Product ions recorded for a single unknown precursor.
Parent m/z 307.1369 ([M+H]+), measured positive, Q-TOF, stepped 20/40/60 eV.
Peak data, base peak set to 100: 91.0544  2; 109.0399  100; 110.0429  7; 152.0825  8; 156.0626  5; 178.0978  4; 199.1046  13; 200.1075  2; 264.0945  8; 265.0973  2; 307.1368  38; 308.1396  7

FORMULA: C15H16F2N4O
SMILES: Cc1cc(C(=O)N2CCN(c3cc(F)ccc3F)CC2)[nH]n1
